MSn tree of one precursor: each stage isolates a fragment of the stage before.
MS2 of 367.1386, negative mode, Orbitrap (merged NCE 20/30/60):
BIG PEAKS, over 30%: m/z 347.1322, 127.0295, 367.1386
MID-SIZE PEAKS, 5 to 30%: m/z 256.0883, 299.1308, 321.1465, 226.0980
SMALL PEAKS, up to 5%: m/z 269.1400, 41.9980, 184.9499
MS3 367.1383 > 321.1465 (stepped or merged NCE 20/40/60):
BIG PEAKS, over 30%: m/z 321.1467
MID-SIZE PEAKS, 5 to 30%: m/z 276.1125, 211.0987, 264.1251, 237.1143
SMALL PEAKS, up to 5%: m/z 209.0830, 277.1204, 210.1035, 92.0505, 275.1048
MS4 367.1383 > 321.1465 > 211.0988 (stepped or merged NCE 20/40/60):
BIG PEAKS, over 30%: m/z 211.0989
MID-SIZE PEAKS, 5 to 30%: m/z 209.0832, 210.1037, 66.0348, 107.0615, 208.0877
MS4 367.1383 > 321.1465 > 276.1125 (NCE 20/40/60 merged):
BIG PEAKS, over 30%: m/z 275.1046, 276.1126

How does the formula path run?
C17H18F3N4O2- -(NO2)-> C17H18F3N3- -(H3N3)-> C17H15F3-
1. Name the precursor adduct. [M-H]-
2. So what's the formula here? C17H19F3N4O2
3. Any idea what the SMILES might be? CN1CC=C(CNC(=O)c2ccc3c(c2)[nH]c(=O)n3CC(F)(F)F)CC1
